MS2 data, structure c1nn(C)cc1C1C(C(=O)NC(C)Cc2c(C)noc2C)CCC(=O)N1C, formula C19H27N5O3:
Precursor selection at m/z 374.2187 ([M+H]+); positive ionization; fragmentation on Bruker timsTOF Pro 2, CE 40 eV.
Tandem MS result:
121.0770 37
124.0878 32
133.0764 9
135.0558 17
138.0925 12
147.0565 38
161.0717 12
163.0875 15
178.0979 100
189.0664 46
192.1139 57
220.1088 62
Collision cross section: 184.9
